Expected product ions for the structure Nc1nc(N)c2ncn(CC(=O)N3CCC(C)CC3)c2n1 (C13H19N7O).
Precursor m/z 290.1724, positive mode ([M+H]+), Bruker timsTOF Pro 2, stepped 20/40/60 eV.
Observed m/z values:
"m/z","relative abundance"
"94.0407","0.02"
"98.0971","0.06"
"104.0250","0.03"
"112.1126","0.05"
"119.0357","0.04"
"121.0514","0.08"
"146.0468","0.20"
"163.0733","0.50"
"191.0682","0.21"
"290.1733","1.00"
